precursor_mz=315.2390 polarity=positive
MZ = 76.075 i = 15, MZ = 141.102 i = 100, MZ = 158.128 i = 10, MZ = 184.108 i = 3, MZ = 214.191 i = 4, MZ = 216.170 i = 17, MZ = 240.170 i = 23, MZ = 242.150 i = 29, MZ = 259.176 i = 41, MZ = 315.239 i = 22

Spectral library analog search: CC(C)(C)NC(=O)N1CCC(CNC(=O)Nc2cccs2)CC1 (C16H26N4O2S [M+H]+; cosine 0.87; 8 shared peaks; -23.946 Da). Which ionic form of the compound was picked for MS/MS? [M+H]+. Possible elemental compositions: C15H30N4O3 (-0.2 ppm). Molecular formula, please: C15H30N4O3. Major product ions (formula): 259.176 C11H23N4O3+; 242.150 C11H20N3O3+; 240.170 C12H22N3O2+; 216.170 C10H22N3O2+; 141.102 C7H13N2O+. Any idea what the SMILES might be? C1CN(C(=O)NC(C)(C)C)CCC1CNC(=O)NCCOC. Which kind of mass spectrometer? Orbitrap ID-X. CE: NCE 20%.
